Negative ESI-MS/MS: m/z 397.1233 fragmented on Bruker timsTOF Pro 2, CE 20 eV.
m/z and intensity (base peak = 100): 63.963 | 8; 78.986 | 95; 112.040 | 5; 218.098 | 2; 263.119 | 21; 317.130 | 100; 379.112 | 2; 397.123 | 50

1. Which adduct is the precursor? [M-H]-
2. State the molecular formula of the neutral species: C21H22N2O4S
3. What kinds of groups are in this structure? amide; sulfone; alcohol; benzene ring; indole
4. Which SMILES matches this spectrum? O=C(CCc1c(-c2ccccc2)[nH]c2ccccc12)NC1CS(=O)(=O)CC1O
5. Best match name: rac-N-[(3R,4R)-4-hydroxy-1,1-dioxo-1lambda6-thiolan-3-yl]-3-(2-phenyl-1H-indol-3-yl)propanamide
